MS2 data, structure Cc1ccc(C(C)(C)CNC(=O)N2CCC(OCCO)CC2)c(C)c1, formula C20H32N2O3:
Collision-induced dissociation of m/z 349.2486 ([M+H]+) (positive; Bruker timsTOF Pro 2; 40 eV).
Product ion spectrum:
84.081 <100> [C5H10N+], 119.087 <28>, 128.072 <23> [C6H10NO2+], 110.061 <22> [C6H8NO+], 146.118 <16> [C7H16NO2+], 133.066 <6>, 127.087 <4> [C6H11N2O+], 105.071 <2> [C8H9+].
Ion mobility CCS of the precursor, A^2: 183.7
